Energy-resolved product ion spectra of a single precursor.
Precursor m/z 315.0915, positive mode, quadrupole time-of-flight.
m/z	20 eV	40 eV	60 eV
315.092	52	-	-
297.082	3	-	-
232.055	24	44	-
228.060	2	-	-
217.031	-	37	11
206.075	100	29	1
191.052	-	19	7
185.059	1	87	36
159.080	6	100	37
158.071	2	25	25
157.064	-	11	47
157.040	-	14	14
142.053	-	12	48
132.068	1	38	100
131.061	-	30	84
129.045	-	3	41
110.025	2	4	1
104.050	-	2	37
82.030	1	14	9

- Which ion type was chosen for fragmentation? [M+H]+
- What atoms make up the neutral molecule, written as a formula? C15H14N4O2S
- Best-matching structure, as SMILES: CSc1cnn(-c2ccccc2)c1NC(=O)Cc1ccon1
